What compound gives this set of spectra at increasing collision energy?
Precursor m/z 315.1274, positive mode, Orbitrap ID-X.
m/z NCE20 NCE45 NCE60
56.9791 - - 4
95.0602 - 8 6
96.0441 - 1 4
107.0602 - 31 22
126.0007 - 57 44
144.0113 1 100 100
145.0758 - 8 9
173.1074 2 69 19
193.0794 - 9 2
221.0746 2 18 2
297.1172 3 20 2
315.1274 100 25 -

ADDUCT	[M+H]+
FRAGMENTS	297.1172 C16H17N4S+, 221.0746 C11H13N2OS+, 173.1074 C11H13N2+, 126.0007 C5H4NOS+, 107.0602 C6H7N2+
FORMULA	C16H18N4OS
SMILES	c1(N2CC3CCN(C(=O)c4csc(C)n4)C3C2)ccccn1
NAME	2-[1-(2-methyl-1,3-thiazole-4-carbonyl)-octahydropyrrolo[2,3-c]pyrrol-5-yl]pyridine
